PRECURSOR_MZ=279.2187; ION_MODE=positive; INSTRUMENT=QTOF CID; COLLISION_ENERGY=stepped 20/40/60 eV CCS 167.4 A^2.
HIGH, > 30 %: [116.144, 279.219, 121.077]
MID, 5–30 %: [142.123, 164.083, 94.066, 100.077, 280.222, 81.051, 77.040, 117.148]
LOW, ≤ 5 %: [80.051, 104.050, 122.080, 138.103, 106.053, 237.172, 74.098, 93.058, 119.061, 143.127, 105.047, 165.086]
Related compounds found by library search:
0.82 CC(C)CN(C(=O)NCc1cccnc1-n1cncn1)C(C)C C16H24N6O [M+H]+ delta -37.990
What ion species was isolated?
[M+H]+
Predicted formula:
C15H26N4O
Parent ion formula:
C15H27N4O+
2D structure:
CC(C)CN(C(=O)NC1CCc2[nH]ncc2C1)C(C)C
